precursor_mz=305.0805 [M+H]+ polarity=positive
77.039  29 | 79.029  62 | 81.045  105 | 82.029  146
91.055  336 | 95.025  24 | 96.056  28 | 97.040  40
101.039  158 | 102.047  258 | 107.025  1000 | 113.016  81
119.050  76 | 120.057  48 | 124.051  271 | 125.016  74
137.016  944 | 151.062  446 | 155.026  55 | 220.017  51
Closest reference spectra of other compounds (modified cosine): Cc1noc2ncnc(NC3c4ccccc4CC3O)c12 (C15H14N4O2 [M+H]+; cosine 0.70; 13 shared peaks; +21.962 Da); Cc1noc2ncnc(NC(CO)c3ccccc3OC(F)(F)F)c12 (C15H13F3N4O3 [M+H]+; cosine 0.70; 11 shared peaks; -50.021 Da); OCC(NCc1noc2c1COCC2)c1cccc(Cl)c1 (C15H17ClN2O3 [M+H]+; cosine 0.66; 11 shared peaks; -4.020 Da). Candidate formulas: C10H14FN4O4P (-1.5 ppm), C14H13ClN4O2 (+1.7 ppm), C11H17ClN4O2S (-9.4 ppm); 70 CHNOPSFCl formulas within 10 ppm. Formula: C14H13ClN4O2. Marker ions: 125.016 = chlorobenzyl; 91.055 = benzyl/tropylium; 77.039 = phenyl. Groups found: alcohol; benzene ring; pyrimidine; aryl chloride. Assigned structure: Cc1noc2ncnc(NC(CO)c3cccc(Cl)c3)c12. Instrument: Bruker timsTOF Pro 2. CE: 40 eV. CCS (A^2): 170.4.
